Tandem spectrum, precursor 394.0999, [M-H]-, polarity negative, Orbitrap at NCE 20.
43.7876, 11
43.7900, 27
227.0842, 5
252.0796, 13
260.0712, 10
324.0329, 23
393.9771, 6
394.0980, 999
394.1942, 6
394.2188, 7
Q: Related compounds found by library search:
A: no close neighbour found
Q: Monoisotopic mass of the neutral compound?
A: 395.1070
Q: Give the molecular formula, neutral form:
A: C18H22ClN3O3S
Q: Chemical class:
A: Carboxylic acid derivatives
Q: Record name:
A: N-[(2-CHLOROPHENYL)METHYL]-3,5-DIMETHYL-4-(PYRROLIDINE-1-SULFONYL)-1H-PYRROLE-2-CARBOXAMIDE
Q: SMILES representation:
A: Cc1[nH]c(C(=O)NCc2ccccc2Cl)c(C)c1S(=O)(=O)N1CCCC1
